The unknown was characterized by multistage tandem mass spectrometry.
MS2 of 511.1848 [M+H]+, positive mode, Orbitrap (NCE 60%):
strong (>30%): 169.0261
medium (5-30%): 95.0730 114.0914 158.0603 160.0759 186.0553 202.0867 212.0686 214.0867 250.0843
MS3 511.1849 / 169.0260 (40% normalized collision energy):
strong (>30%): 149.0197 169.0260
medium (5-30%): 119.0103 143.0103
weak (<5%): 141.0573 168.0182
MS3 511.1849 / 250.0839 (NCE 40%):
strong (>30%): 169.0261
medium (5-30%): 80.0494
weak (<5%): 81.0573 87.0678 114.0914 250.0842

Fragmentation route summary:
C28H26F3N2O4+, minus C19H22N2O4 gives C9H4F3+
C28H26F3N2O4+, minus C14H15NO4 gives C14H11F3N+
1. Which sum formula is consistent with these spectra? C28H25F3N2O4
2. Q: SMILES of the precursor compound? N1(CC#Cc2cc(F)cc(F)c2F)CCC(CCC(=O)c2ccnc3ccc(OC)cc23)C(C(=O)O)C1
